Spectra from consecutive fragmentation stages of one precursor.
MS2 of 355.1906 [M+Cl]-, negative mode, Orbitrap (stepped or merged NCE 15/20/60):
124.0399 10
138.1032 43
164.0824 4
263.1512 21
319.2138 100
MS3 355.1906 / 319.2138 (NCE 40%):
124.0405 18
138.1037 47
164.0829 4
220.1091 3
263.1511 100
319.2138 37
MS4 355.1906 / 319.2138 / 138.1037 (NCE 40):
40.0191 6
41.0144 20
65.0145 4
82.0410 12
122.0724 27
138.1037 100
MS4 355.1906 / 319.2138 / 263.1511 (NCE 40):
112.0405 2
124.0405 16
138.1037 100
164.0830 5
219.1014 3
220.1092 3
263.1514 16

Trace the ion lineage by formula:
C17H28ClN4O2-, minus ClH gives C17H27N4O2-, minus C10H15NO2 gives C7H12N3-
C17H28ClN4O2-, minus ClH gives C17H27N4O2-, minus C4H8 gives C13H19N4O2-
formula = C17H28N4O2
smiles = CN1CC(C(=O)Nc2cc(C(C)(C)C)nn2C(C)(C)C)CC1=O
